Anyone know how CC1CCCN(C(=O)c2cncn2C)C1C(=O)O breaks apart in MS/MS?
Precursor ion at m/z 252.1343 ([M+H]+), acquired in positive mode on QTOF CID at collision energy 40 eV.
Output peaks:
# Small [0-5%]
81.071 [C6H9+], 122.061 [C7H8NO+], 122.097, 126.092 [C7H12NO+], 178.098 [C9H12N3O+]
# Medium [5-30%]
70.030 [C3H4NO+], 81.046 [C4H5N2+], 82.053 [C4H6N2+], 96.082 [C6H10N+], 111.056 [C5H7N2O+], 142.087 [C7H12NO2+], 150.092, 206.130 [C11H16N3O+], 224.140 [C11H18N3O2+]
# Large [30-100%]
83.061 [C4H7N2+], 98.098 [C6H12N+], 109.041 [C5H5N2O+], 127.051, 208.146 [C11H18N3O+], 252.135 [C12H18N3O3+]
Collision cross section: 158.3
